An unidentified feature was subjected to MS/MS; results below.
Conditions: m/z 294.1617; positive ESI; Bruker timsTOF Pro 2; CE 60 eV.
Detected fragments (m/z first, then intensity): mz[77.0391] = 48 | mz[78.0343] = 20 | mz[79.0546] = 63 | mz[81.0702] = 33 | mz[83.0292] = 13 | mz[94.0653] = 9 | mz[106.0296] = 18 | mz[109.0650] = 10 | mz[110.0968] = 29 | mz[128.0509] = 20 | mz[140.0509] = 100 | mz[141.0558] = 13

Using [M+H]+, the arithmetic 294.1617 - 1.0073 gives 293.1544 Da for M.
Elemental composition C15H20FN3O2 (+1.6 ppm, RDBE 7), picked from 15 formulas within 10 ppm.
Fragment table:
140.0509 C7H7FNO+, loss of C8H14N2O
128.0509 C6H7FNO+, loss of C9H14N2O
110.0968 C7H12N+, loss of C8H9FN2O2
81.0702 C6H9+, loss of C9H12FN3O2
79.0546 C6H7+, loss of C9H14FN3O2
78.0343 C5H4N+, loss of C10H17FN2O2
77.0391 C6H5+, loss of C9H16FN3O2
Formula C15H20FN3O2 - structure c1cnc(CNC(=O)C2NCC23CCCC3)c(F)c1OC.
